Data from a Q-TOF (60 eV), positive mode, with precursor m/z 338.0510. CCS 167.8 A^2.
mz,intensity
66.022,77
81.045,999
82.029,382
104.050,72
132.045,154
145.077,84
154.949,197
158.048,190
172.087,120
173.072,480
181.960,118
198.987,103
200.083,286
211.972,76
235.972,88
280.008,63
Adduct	[M+H]+
Formula	C14H16BrN3O2
Rdbe	8
Groups	alcohol; benzene ring; pyrimidine; aryl bromide
Smiles	OCC(C)N(C)c1cc(Oc2ccccc2Br)ncn1
